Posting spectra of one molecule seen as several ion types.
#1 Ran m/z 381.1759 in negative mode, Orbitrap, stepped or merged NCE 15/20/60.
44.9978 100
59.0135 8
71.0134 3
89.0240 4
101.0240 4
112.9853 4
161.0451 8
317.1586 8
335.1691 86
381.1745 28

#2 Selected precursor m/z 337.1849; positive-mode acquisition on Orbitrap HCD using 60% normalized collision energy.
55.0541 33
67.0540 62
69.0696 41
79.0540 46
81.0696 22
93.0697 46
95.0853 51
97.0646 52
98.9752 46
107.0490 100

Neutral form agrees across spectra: 336.1777 from 381.1759 as [M+HCOO]-; 336.1776 from 337.1849 as [M+H]+.
{"formula": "C15H28O8", "fragments": "from the [M+H]+ precursor, 107.0490 C7H7O+; 97.0646 C6H9O+; 95.0853 C7H11+; 93.0697 C7H9+; 67.0540 C5H7+", "class": "Fatty Acyls / Fatty acyl glycosides", "smiles": "C=CC(CO)C(CCO)CCOC1OC(CO)C(O)C(O)C1O"}
